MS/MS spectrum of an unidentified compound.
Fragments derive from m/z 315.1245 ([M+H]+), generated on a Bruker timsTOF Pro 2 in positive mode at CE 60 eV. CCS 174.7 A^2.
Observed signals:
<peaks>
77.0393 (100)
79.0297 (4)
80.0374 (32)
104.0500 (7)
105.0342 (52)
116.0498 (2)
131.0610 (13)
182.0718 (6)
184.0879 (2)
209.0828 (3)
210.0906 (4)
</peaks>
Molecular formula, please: C19H14N4O
Key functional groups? amide; benzene ring; imidazole; pyrimidine
Enter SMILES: O=C(Nc1c(-c2ccccc2)nc2ncccn12)c1ccccc1
